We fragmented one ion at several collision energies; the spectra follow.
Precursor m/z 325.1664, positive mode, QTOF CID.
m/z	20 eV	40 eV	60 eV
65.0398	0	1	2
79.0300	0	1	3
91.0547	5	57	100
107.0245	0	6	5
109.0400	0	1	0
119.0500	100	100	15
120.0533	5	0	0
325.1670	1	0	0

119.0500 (C8H7O+) dominates at low energy and 91.0547 (C7H7+) at high energy.
{"adduct": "[M+H]+", "formula": "C18H20N4O2", "smiles": "Cc1ccccc1C(=O)NC1CCN(C(=O)c2cncnc2)CC1", "name": "2-methyl-N-[1-(pyrimidine-5-carbonyl)piperidin-4-yl]benzamide"}
